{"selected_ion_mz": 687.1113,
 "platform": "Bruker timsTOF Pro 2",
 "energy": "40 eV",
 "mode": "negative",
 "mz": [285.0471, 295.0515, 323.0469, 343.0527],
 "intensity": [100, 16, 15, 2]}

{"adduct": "[2M-H]-", "formula": "C12H13FN4O5S"}
